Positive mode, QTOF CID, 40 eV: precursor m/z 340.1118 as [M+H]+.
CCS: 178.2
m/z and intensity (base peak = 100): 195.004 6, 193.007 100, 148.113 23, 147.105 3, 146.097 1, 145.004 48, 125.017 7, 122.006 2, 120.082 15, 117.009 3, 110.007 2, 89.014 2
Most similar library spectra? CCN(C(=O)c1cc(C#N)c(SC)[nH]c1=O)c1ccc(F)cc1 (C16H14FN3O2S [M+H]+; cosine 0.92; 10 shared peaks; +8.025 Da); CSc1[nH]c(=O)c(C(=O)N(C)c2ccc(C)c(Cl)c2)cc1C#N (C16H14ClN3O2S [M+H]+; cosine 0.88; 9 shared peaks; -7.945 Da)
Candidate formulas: C18H17N3O2S (+1.1 ppm), C10H21N5O4S2 (+3.0 ppm), C12H20Cl2FN5O (+4.8 ppm), C10H21F4N3OS2 (-5.0 ppm); 71 CHNOPSFCl formulas within 10 ppm
Which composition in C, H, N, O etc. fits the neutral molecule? C18H17N3O2S
In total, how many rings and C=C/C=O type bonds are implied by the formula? 12
Please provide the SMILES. CSc1[nH]c(=O)c(C(=O)N2CCCc3cc(C)ccc32)cc1C#N
